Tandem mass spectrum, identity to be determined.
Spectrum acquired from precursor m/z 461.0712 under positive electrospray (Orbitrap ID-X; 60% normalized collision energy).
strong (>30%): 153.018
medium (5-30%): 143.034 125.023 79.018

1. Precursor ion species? [M+H-H2O]+
2. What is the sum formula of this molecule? C21H18O13
3. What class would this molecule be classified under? Benzene and substituted derivatives / Benzoic acids and derivatives
4. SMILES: O=C(O)C1=CC(OC(=O)c2cc(O)c(O)c(O)c2)C(O)C(OC(=O)c2cc(O)c(O)c(O)c2)C1
5. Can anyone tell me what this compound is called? 3,5-Di-O-galloylshikimic acid
6. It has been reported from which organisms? Castanopsis sieboldii, Castanopsis cuspidata
